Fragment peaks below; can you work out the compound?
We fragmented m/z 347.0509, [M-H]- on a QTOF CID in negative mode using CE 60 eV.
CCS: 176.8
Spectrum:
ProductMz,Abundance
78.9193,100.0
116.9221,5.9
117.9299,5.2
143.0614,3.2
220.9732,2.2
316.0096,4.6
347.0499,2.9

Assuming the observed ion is [M-H]-, M is 347.0509 + 1.0073 = 348.0582 Da.
Allowing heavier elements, C15H17BrN4O fits at -1.1 ppm (RDBE 9).
Main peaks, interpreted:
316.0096 C14H11BrN3O-, loss of CH5N
143.0614 C9H7N2-, loss of C6H9BrN2O
78.9193 Br-, loss of C15H16N4O; bromide
We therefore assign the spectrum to NCC1CCN(C(=O)c2[nH]nc(-c3ccccc3)c2Br)C1, a compound of formula C15H17BrN4O.
